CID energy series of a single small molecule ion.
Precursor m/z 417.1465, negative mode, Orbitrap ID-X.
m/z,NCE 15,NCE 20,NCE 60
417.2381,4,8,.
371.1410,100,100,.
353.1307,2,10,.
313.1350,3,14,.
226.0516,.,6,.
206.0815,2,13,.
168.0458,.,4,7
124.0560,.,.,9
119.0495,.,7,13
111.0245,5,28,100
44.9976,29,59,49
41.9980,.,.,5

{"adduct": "[M+HCOO]-", "fragments": "371.1410 C20H20FN2O4-; 119.0495 C8H7O-", "formula": "C20H21FN2O4", "smiles": "O=C(COc1ccc(F)cc1)NCC(=O)N1CCOC(c2ccccc2)C1"}
